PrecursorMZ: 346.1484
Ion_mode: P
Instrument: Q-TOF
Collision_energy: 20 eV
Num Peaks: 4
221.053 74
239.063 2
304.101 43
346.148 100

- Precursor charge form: [M+H]+
- Monoisotopic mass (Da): 345.1401
- Which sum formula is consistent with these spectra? C17H17F2N5O
- MS2 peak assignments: 304.101 C14H12F2N5O+, 221.053 C11H7F2N2O+
- Which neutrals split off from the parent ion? C3H6 (propene) to 304.101
- What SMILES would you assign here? Cc1cn(-c2c(F)cccc2F)nc1C(=O)Nc1cnn(C(C)C)c1
